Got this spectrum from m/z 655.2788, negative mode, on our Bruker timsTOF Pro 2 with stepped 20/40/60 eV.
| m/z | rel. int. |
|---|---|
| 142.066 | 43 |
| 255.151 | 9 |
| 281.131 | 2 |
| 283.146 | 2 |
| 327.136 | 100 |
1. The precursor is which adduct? [2M-H]-
2. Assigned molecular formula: C18H20N2O4
3. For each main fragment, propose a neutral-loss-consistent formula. 327.136 C18H19N2O4-, 255.151 C16H19N2O-, 142.066 C10H8N-
4. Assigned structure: Cc1cc(C(=O)N(CC(=O)O)C2CCOCC2)c2ccccc2n1
